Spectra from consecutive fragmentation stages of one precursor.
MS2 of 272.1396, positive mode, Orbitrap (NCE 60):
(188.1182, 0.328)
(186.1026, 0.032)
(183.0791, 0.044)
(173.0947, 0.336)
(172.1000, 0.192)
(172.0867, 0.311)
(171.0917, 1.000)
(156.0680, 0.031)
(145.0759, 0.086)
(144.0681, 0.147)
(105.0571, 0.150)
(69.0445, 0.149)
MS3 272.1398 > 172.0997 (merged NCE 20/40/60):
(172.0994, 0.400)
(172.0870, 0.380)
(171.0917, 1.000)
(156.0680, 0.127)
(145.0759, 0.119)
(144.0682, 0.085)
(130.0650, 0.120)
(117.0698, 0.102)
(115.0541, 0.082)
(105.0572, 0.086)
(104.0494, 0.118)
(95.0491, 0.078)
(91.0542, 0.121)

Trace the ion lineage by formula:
C15H18N3O2+ -(C4H6NO2)-> C11H12N2+
1. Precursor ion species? [M+H]+
2. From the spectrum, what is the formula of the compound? C15H17N3O2
3. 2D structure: CC(NC(=O)C1(O)CC1)c1ccc(-n2ccnc2)cc1
